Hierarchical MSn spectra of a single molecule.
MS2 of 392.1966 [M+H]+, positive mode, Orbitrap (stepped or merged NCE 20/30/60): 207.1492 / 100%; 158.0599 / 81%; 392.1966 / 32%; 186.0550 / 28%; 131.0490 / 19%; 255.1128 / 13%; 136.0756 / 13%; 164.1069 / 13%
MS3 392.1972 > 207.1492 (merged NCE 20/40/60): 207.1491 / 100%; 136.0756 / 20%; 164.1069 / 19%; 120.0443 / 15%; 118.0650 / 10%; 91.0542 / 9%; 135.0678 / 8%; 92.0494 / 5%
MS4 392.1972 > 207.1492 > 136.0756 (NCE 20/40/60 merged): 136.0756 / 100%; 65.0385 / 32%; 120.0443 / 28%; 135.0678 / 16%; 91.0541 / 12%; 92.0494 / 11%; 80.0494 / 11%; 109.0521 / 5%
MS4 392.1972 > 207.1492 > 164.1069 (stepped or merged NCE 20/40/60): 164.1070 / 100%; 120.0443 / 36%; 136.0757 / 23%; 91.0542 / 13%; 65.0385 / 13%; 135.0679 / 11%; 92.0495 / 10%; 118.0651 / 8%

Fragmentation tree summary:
C23H26N3O3+ -(C11H7NO2)-> C12H19N2O+ -(C4H9N)-> C8H10NO+
C23H26N3O3+ -(C11H7NO2)-> C12H19N2O+ -(C2H5N)-> C10H14NO+
1. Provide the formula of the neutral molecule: C23H25N3O3
2. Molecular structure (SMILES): CCOc1ccccc1N1CCN(C(=O)Cc2cc3ccccc3c(=O)[nH]2)CC1
